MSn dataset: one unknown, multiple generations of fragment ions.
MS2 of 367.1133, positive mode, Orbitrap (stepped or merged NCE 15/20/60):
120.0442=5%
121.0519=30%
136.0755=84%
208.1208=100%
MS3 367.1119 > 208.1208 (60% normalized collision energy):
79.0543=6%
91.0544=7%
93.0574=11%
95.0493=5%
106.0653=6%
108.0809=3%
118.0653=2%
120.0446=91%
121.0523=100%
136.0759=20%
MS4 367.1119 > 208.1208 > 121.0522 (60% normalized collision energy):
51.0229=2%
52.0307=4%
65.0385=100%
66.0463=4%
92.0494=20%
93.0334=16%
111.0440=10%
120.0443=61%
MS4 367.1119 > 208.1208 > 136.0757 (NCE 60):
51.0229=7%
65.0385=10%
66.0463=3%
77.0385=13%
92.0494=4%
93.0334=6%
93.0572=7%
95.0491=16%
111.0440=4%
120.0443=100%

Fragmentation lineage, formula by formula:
C17H20FN2O4S+ -(C6H4FO2S)-> C11H16N2O2+ -(C4H9NO)-> C7H7NO+
C17H20FN2O4S+ -(C6H4FO2S)-> C11H16N2O2+ -(C3H6NO)-> C8H10NO+
Which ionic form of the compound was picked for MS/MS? [M+H]+
Suggest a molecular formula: C17H19FN2O4S
Assigned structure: CCNC(=O)CN(c1ccccc1OC)S(=O)(=O)c1ccc(F)cc1
